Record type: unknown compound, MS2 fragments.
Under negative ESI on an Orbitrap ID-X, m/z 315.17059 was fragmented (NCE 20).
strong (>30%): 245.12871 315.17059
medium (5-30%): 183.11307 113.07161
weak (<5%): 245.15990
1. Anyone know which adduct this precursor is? [M-H]-
2. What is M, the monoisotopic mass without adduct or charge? 316.1787
3. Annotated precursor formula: C18H23N2O3-
4. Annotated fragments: 245.12871 C14H17N2O2-, 183.11307 C9H15N2O2-, 113.07161 C5H9N2O-
5. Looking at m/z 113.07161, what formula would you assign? C5H9N2O-
6. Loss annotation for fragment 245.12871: C4H6O
7. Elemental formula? C18H24N2O3
8. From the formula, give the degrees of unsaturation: 8
9. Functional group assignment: amide, benzene ring, pyrrolidine
10. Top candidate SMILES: CCCC(=O)N1CCCC1C(=O)NC1COc2ccccc2C1
